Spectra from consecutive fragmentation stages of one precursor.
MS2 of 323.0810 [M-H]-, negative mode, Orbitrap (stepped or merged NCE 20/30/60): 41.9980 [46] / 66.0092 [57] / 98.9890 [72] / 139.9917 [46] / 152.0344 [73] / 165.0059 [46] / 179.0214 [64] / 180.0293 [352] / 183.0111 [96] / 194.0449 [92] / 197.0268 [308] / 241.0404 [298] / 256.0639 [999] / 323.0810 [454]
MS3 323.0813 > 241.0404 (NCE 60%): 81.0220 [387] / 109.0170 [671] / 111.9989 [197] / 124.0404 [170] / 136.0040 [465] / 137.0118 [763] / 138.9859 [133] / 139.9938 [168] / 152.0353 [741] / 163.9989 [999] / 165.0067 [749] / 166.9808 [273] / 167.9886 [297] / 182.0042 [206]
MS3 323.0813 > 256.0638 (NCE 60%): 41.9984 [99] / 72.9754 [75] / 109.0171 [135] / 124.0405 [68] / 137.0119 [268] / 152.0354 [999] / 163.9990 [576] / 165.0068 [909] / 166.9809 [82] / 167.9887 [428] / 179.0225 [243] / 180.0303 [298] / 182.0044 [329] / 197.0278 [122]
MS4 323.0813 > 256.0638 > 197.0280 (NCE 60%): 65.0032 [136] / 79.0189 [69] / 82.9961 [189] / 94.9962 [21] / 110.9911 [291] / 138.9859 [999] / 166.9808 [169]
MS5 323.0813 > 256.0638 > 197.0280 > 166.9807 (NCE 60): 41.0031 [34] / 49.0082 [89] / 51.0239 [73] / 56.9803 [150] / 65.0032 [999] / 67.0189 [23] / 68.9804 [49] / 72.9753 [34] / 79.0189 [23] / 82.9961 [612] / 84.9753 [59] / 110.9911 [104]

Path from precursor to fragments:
C13H15N4O4S- -(C2HN3)-> C11H14NO4S- -(C2H5NO)-> C9H9O3S- -(C2H6)-> C7H3O3S-
{"formula": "C13H16N4O4S", "smiles": "COc1cc(NC(=O)CSc2cn[nH]n2)cc(OC)c1OC"}
